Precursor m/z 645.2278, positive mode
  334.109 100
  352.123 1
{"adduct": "[2M+Na]+", "neutral_mass": "311.1191", "formula": "C15H21NO4S", "fragments": "334.109 C15H21NNaO4S+", "instrument": "Bruker timsTOF Pro 2", "collision_energy": "20/40/60 eV combined", "ccs": "249.7"}
